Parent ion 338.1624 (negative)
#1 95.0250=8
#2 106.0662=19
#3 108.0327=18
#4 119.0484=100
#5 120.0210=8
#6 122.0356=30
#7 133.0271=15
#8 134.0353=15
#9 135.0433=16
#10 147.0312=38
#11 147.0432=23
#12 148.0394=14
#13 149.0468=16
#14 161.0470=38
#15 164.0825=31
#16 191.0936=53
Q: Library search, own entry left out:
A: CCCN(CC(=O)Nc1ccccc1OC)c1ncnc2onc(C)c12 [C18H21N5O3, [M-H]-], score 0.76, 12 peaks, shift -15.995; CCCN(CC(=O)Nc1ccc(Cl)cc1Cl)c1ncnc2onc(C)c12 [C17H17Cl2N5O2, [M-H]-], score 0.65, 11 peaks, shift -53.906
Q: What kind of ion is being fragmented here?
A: [M-H]-
Q: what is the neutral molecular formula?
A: C18H21N5O2
Q: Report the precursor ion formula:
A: C18H20N5O2-
Q: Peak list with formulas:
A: 191.0936 C9H11N4O-, 161.0470 C7H5N4O-, 149.0468 C6H5N4O-, 147.0312 C6H3N4O-, 134.0353 C6H4N3O-, 122.0356 C5H4N3O-, 119.0484 C8H7O-, 106.0662 C7H8N-
Q: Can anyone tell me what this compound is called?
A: 2-({3-methyl-[1,2]oxazolo[5,4-d]pyrimidin-4-yl}(propyl)amino)-N-(2-methylphenyl)acetamide
Q: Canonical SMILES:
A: CCCN(CC(=O)Nc1ccccc1C)c1ncnc2onc(C)c12
Q: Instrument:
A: Bruker timsTOF Pro 2
Q: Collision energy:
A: 40 eV
Q: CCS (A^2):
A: 193.4
